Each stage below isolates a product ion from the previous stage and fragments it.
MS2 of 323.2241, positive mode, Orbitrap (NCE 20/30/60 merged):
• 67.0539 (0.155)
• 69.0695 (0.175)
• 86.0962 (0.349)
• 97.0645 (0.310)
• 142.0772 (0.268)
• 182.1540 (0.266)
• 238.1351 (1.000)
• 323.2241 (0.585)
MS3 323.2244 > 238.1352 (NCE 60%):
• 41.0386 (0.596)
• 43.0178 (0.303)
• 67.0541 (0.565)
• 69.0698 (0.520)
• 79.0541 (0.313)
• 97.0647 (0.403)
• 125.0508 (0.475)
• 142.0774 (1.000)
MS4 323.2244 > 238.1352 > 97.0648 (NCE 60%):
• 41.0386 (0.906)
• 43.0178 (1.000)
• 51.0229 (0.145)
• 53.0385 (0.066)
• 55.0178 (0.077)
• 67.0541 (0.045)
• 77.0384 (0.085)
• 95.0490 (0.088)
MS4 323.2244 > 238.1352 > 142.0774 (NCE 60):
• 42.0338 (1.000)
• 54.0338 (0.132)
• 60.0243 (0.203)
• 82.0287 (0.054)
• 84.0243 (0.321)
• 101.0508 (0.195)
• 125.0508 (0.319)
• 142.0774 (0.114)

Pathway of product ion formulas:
C17H28FN4O+ -(C5H11N)-> C12H17FN3O+ -(C6H8FN3)-> C6H9O+
C17H28FN4O+ -(C5H11N)-> C12H17FN3O+ -(C6H8O)-> C6H9FN3+
Adduct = [M+H]+
Formula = C17H27FN4O
Smiles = C(Nc1nc(C)nc(C)c1F)C1(N2CCCCC2)CCOCC1
